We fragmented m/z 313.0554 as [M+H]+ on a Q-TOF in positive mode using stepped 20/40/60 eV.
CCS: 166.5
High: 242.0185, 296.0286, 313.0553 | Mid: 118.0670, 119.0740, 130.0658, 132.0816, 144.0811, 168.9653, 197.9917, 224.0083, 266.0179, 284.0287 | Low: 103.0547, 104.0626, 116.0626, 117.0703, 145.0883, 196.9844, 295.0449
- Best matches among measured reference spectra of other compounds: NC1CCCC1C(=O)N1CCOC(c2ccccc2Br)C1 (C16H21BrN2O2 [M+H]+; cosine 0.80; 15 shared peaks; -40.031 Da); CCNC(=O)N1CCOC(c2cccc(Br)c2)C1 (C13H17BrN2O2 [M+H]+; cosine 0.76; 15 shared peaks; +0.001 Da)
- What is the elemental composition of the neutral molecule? C13H17BrN2O2
- Assign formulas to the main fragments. 296.0286 C13H15BrNO2+, 284.0287 C12H15BrNO2+, 242.0185 C10H13BrNO+
- From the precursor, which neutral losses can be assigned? H3N (ammonia) to 296.0286
- Structure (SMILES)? NCCC(=O)N1CCOC(c2ccccc2Br)C1
